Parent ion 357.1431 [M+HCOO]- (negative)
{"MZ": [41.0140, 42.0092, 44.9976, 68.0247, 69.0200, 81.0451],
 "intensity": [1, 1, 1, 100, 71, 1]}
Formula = C14H16N8O
Fragments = 69.0200 CHN4-; 68.0247 C2H2N3-
Smiles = O=C(CCCn1cnnn1)Nc1ccc(Cn2cncn2)cc1
Instrument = Orbitrap ID-X
Collision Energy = NCE 60
